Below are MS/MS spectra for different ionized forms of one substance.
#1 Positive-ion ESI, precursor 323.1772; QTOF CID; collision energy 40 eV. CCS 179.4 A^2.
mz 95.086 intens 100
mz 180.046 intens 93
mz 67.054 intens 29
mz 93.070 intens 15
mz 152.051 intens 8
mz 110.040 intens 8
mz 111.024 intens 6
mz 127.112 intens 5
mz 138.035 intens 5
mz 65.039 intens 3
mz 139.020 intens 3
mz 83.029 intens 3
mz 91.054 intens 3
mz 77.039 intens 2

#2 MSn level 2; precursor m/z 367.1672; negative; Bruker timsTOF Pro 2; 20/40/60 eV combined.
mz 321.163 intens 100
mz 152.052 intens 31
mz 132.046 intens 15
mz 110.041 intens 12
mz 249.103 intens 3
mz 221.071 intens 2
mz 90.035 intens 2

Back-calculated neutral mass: 322.1699 from 323.1772 as [M+H]+, 322.1690 from 367.1672 as [M+HCOO]-.
{"formula": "C17H23FN2O3", "fragments": "from the [M+HCOO]- precursor, 321.163 C17H22FN2O3-; 152.052 C8H7FNO-; 132.046 C8H6NO-; 110.041 C6H5FN-", "smiles": "COC1(C)CC(NC(=O)c2cc(NC(C)=O)ccc2F)C1(C)C"}
